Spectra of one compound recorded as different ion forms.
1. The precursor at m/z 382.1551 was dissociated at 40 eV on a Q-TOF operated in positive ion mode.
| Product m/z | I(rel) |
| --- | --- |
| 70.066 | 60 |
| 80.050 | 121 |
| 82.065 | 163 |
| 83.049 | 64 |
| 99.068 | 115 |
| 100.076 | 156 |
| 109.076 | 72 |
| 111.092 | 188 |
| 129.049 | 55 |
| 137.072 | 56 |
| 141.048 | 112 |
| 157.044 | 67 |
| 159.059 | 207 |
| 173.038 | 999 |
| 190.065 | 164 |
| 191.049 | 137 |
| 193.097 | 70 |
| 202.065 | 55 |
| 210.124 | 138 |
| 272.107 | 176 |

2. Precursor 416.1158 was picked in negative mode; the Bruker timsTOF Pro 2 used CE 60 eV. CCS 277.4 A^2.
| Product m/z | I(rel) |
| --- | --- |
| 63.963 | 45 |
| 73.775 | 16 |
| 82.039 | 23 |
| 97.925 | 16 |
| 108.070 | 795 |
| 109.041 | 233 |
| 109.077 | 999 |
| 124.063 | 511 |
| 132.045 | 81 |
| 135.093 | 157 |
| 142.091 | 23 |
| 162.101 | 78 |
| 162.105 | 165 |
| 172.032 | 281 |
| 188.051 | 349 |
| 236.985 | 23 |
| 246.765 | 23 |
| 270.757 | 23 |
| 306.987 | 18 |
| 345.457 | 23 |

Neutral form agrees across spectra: 381.1478 from 382.1551 as [M+H]+; 381.1464 from 416.1158 as [M+Cl]-.
1. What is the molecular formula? C16H23N5O4S
2. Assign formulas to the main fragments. from the [M+H]+ precursor, 272.107 C11H18N3O3S+; 190.065 C6H12N3O2S+; 111.092 C6H11N2+; 100.076 C5H10NO+; 82.065 C5H8N+
3. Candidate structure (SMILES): CC(C)c1nc(S(=O)(=O)NCC2CCC(c3nc(C4CC4)no3)O2)c[nH]1
